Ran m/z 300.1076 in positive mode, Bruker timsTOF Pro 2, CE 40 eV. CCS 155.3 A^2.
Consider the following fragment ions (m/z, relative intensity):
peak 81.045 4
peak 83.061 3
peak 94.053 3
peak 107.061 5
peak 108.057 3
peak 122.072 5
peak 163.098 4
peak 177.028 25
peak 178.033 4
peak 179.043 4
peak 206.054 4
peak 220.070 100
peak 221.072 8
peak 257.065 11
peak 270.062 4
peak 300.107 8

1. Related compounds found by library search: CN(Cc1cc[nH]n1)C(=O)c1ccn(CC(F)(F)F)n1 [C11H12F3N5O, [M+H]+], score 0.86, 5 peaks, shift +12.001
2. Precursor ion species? [M+H]+
3. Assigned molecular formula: C12H12F3N5O
4. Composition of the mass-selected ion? C12H13F3N5O+
5. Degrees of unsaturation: 8
6. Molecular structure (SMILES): COc1cc(C(F)(F)F)nc(N(C)Cc2ncccn2)n1
7. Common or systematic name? 4-methoxy-N-methyl-N-[(pyrimidin-2-yl)methyl]-6-(trifluoromethyl)pyrimidin-2-amine
